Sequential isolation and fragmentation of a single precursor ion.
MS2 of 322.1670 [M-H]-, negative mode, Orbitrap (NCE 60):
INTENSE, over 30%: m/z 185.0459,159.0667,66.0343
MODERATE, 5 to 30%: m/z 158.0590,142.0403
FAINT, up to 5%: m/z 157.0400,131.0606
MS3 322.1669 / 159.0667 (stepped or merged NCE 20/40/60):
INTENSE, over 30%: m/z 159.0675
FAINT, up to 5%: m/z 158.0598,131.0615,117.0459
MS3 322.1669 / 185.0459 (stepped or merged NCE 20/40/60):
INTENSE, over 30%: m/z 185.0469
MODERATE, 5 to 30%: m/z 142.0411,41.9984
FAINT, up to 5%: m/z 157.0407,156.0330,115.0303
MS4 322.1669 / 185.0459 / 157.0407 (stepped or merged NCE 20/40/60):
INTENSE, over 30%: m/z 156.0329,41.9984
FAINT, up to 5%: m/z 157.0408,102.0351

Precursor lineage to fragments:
C18H20N5O-, minus C10H13NO gives C8H7N4-
C18H20N5O-, minus C9H15N gives C9H5N4O-, minus N2 gives C9H5N2O-
{"formula": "C18H21N5O", "smiles": "n1cn[nH]c1-c1cccc(NC(=O)C(CC(C)C)n2cccc2)c1"}
